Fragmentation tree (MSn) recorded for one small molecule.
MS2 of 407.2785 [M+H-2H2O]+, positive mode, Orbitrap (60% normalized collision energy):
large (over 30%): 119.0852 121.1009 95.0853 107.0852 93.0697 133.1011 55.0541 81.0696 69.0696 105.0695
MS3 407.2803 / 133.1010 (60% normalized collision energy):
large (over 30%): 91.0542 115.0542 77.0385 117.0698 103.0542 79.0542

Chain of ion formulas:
C24H39O5+, minus C14H26O5 gives C10H13+
{"formula": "C24H42O7", "smiles": "CC(CCOC(=O)CCC(=O)O)CCC1(C)C(C)CCC2(C)C1CC(O)C(O)C2(C)O"}
